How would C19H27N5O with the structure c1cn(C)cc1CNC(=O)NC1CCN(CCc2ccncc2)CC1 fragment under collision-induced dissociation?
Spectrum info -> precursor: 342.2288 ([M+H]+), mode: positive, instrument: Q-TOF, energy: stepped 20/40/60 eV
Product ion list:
94.0656	100
249.1719	70
342.2292	52
232.1448	27
70.0656	20
113.1078	14
139.0875	13
106.0653	12
105.0703	6
206.1293	4
120.0811	4
109.0765	4
